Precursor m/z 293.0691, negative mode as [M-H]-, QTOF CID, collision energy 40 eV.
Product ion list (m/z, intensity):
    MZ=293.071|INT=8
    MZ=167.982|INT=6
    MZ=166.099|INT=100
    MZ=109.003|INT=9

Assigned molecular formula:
C10H13F3N4OS
What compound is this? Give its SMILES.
FC(F)(F)c1nnc(N2CC(C(N)=O)CCC2C)s1
